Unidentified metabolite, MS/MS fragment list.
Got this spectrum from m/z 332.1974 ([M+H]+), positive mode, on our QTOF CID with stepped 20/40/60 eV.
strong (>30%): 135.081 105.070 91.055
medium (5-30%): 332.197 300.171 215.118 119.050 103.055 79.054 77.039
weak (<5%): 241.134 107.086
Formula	C18H25N3O3
Smiles	CCn1cc(OC2COCC2NCc2ccc(COC)cc2)cn1
